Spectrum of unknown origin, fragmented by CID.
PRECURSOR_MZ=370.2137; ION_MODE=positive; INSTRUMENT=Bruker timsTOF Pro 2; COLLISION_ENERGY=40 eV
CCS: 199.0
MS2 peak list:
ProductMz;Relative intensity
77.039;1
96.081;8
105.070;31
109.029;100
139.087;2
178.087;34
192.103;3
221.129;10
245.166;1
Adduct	[M+H]+
Neutral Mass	369.2052
Precursor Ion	C21H28N3O3+
Formula	C21H27N3O3
Smiles	Cc1ccccc1CNC(=O)CN1CCC(NC(=O)c2ccoc2C)CC1
Name	2-methyl-N-[1-({[(2-methylphenyl)methyl]carbamoyl}methyl)piperidin-4-yl]furan-3-carboxamide
